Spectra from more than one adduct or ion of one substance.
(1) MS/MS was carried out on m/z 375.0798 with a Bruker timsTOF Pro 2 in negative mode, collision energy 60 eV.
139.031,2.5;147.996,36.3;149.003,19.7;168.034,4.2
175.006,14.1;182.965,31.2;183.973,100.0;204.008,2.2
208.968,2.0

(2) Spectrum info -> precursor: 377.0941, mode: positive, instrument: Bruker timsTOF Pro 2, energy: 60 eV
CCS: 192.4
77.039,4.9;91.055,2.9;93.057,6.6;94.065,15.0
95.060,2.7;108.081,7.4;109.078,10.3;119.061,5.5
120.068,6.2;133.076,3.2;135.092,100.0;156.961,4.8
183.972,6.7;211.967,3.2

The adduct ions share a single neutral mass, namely 376.0871 from 375.0798 as [M-H]-, 376.0868 from 377.0941 as [M+H]+.
Formula: C18H18Cl2N4O
Fragments: from the [M+H]+ precursor, 183.972 C8H4Cl2N+; 135.092 C8H11N2+; 109.078 C6H9N2+; 108.081 C7H10N+; 94.065 C6H8N+
Smiles: CN(C(=O)c1[nH]c2ccc(Cl)cc2c1Cl)C1CCCc2c1cnn2C
